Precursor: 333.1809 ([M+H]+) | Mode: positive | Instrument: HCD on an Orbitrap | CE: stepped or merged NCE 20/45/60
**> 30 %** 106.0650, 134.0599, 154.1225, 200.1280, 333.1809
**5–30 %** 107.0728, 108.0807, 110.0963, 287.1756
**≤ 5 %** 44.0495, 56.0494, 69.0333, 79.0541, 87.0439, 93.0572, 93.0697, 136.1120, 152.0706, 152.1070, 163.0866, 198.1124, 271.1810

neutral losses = CH2O2 (formic acid (or H2O + CO)) to 287.1756
formula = C18H24N2O4
groups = carboxylic acid; amide; pyridine; piperidine
smiles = N1(C(=O)Cc2cnccc2C)CCC(C2CCC(C(=O)O)O2)CC1
